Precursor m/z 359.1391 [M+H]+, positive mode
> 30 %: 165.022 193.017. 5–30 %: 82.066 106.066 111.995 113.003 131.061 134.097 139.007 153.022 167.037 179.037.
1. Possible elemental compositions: C17H19ClN6O (+2.6 ppm), C13H27ClN2O5S (-3.1 ppm), C12H19FN8O2S (-4.9 ppm); 92 CHNOPSFCl formulas within 10 ppm
2. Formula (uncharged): C17H19ClN6O
3. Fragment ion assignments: 193.017 C9H6ClN2O+; 165.022 C8H6ClN2+; 82.066 C5H8N+
4. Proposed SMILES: O=c1cc(CN2CCC(Cn3ccnn3)CC2)nc2ccc(Cl)cn12
5. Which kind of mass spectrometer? Bruker timsTOF Pro 2
6. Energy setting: 60 eV
7. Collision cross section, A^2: 183.6
